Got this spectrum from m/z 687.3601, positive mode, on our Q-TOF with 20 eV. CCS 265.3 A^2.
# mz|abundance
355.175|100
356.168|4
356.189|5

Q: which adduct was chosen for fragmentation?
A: [2M+Na]+
Q: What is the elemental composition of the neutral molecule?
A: C17H24N4O3
